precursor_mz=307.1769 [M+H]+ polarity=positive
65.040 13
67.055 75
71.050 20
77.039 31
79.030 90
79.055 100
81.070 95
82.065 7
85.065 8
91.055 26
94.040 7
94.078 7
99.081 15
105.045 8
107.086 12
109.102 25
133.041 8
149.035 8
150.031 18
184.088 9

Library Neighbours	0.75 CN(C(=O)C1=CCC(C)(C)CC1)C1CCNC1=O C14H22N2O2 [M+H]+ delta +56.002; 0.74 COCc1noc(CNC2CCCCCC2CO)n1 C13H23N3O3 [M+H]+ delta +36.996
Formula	C15H22N4O3
Precursor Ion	C15H23N4O3+
Fragments	150.031 C6H4N3O2+; 109.102 C8H13+; 91.055 C7H7+; 81.070 C6H9+; 79.055 C6H7+; 79.030 C4H3N2+; 71.050 C4H7O+; 67.055 C5H7+
Groups	amide, methoxy
Smiles	CCC1(CC)C(NC(=O)c2nccnc2C(N)=O)CC1OC
Instrument	Bruker timsTOF Pro 2
Collision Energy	60 eV
Ccs	173.9
